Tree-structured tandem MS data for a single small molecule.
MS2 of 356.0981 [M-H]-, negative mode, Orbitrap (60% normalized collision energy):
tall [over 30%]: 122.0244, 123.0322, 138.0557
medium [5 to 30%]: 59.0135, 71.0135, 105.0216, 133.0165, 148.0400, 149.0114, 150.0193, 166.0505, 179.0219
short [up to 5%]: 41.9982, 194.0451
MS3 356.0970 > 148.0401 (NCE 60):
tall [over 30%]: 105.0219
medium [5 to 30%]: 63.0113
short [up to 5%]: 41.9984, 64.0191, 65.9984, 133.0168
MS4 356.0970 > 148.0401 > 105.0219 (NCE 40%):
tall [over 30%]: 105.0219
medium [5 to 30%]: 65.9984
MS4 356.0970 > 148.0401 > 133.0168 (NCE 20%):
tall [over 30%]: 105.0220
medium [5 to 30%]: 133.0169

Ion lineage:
C15H18NO9- -(C7H12O7)-> C8H6NO2- -(C2H3O)-> C6H3NO-
C15H18NO9- -(C7H12O7)-> C8H6NO2- -(CH3)-> C7H3NO2-
- Formula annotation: C15H19NO9
- So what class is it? Carbohydrates and carbohydrate conjugates
- Candidate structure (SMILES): COc1ccc2c(c1)OC(OC1OC(CO)C(O)C(O)C1O)C(=O)N2
- State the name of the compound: (2S,3R,4S,5S,6R)-2-[[(2R)-3-hydroxy-7-methoxy-2H-1,4-benzoxazin-2-yl]oxy]-6-(hydroxymethyl)oxane-3,4,5-triol
- Most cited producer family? Poaceae
